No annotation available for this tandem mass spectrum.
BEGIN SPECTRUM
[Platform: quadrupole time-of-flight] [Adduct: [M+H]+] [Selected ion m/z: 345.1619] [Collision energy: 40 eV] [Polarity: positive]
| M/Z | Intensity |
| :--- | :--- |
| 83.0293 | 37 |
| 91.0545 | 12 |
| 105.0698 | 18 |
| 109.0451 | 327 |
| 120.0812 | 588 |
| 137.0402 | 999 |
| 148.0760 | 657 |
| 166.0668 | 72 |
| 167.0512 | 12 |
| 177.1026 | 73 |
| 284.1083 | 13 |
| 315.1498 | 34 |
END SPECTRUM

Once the [M+H]+ adduct is accounted for, M = 345.1619 - 1.0073 = 344.1546 Da.
The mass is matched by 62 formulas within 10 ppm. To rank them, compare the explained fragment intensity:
C16H22F2N2O4 -0.4 ppm, 100%
C12H21FN8OS +0.9 ppm, 100%
C19H21FN2O3 +2.9 ppm, 100%
C14H22ClFN6O +5.4 ppm, 100%
Fragment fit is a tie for C19H21FN2O3 and C16H22F2N2O4. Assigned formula C19H21FN2O3 (+2.9 ppm, RDBE 10).
Which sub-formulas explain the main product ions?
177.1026 C10H13N2O+, loss of C9H9FO2
148.0760 C9H10NO+, loss of C10H12FNO2
137.0402 C8H6FO+, loss of C11H16N2O2
120.0812 C8H10N+, loss of C11H12FNO3
109.0451 C7H6F+, loss of C12H16N2O3; fluorobenzyl
All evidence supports C19H21FN2O3 with the connectivity CNC(=O)c1ccc(CN(C)Cc2cc(F)cc3c2OCOC3)cc1.
